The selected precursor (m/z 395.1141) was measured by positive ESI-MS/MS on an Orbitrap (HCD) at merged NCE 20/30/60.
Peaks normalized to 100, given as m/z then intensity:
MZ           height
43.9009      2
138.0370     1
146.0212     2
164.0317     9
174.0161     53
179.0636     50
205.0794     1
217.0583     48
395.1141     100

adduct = [M+H]+
formula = C18H17F3N4OS
smiles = Cc1nn(CCNC(=O)c2ccc(C(F)(F)F)nc2)c(C)c1-c1ccsc1
